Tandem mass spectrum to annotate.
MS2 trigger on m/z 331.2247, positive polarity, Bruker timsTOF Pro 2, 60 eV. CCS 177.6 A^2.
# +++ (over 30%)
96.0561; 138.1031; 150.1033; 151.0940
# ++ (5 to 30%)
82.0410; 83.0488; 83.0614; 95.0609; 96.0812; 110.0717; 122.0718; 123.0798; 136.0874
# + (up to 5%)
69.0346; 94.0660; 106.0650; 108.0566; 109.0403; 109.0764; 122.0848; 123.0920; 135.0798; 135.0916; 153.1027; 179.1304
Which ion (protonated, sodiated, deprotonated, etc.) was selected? [M+H]+. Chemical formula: C17H26N6O. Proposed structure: Cn1nccc1C1OCCC1CNCc1nnc2n1CCCCC2.
